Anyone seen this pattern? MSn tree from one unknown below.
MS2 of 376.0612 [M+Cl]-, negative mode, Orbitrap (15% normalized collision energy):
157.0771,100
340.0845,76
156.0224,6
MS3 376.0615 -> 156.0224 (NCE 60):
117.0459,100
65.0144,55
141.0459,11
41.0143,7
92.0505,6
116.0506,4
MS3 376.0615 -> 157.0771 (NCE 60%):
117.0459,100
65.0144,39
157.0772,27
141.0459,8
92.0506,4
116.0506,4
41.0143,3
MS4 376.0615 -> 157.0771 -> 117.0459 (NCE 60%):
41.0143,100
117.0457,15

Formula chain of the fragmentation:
C18H16Cl2N3O2- -(C11H9ClN2O)-> C7H7ClNO-
C18H16Cl2N3O2- -(C8H7Cl2NO2)-> C10H9N2- -(C3H4)-> C7H5N2-
Formula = C18H16ClN3O2
Smiles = COc1ccc(Cl)cc1NC(=O)Nc1cc(C)nc2ccccc12
